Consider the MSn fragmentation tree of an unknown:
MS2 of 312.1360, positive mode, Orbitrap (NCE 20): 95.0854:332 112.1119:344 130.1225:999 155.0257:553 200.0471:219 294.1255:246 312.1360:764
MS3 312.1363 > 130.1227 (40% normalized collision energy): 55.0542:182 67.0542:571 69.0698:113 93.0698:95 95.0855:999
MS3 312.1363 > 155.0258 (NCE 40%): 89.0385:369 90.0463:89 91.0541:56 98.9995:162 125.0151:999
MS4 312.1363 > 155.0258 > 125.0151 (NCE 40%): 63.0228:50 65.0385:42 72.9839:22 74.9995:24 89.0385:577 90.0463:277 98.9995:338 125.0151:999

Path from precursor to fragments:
C16H23ClNO3+ -(C9H7ClO2)-> C7H16NO+
C16H23ClNO3+ -(C8H15NO2)-> C8H8ClO+ -(CH2O)-> C7H6Cl+
Adduct: [M+H]+
Formula: C16H22ClNO3
Smiles: COc1ccc(Cl)cc1CC(=O)NC1CCCCC1CO
